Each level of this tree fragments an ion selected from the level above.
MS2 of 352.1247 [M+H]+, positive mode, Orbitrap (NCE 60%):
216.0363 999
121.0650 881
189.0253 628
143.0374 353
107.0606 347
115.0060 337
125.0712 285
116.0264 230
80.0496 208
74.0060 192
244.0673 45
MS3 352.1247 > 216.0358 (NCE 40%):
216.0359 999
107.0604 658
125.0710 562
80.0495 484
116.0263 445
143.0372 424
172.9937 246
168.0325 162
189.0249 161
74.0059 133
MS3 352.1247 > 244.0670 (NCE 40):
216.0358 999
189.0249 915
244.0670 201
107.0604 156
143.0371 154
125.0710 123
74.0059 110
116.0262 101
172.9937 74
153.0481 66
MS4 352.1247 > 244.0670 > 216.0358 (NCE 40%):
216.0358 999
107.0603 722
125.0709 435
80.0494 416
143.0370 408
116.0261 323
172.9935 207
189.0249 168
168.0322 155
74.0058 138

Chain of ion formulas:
C17H23ClN3OS+ -(C9H12O)-> C8H11ClN3S+
C17H23ClN3OS+ -(C7H8O)-> C10H15ClN3S+ -(C2H4)-> C8H11ClN3S+
{"formula": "C17H22ClN3OS", "smiles": "CCN(CC)c1nc(SC)nc(Cl)c1Cc1ccc(OC)cc1"}
